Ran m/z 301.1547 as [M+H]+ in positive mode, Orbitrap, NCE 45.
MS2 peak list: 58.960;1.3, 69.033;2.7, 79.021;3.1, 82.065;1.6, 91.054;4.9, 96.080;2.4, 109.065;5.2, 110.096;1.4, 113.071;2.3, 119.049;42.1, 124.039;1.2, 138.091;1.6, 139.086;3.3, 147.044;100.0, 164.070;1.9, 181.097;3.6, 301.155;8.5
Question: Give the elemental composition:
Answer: C17H20N2O3
Question: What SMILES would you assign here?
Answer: O=C1CC2(CCN(C(=O)c3ccc4c(c3)COC4)CC2)CN1
